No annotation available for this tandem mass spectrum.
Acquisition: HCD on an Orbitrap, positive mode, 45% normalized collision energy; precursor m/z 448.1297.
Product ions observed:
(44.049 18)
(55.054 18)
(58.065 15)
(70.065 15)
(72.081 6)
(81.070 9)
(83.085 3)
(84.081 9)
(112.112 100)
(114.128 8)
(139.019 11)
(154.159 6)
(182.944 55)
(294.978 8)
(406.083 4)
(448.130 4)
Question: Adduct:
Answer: [M+H]+
Question: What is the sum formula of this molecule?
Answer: C23H27BrFNO2
Question: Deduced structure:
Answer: C=CCN(C)CCCCCCOc1ccc(C(=O)c2ccc(Br)cc2)c(F)c1
Question: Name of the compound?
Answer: Ro 48-8071
